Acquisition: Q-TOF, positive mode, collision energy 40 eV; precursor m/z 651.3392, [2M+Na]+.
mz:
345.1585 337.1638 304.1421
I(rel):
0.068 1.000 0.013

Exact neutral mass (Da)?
314.1743
Molecular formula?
C17H22N4O2
Proposed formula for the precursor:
C34H44N8NaO4+
What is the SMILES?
CC(NC(=O)C(=O)Nc1ccn(C)n1)C(C)(C)c1ccccc1
Which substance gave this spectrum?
N-(1-methyl-1H-pyrazol-3-yl)-N'-(3-methyl-3-phenylbutan-2-yl)ethanediamide
